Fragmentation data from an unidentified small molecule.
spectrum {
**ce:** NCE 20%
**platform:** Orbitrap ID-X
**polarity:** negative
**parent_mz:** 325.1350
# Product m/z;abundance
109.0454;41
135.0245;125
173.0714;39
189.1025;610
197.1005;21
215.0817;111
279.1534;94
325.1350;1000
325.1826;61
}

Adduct [M-H]- -> M = 325.1350 + 1.0073 = 326.1423 Da
Q: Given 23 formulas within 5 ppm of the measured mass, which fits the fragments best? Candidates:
C9H17F3N8O2 -1.2 ppm, 77%
C12H16F2N8O +2.3 ppm, 78%
C19H19FN2O2 -2.4 ppm, 89%
C19H19FN2O2 explains the most fragment signal, so it is taken as the formula (-2.4 ppm, 11 rings plus double bonds).
Diagnostic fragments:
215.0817 C12H11N2O2-, loss of C7H7F
189.1025 C11H13N2O-, loss of C8H5FO
173.0714 C10H9N2O-, loss of C9H9FO
109.0454 C7H6F-, loss of C12H12N2O2
The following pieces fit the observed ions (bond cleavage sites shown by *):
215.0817 *C(=O)N1CCCc2c(NC(C)=O)cccc21
189.1025 *N1CCCc2c(NC(C)=O)cccc21
109.0454 *Cc1cccc(F)c1
It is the C19H19FN2O2 compound drawn as CC(=O)Nc1cccc2c1CCCN2C(=O)Cc1cccc(F)c1.
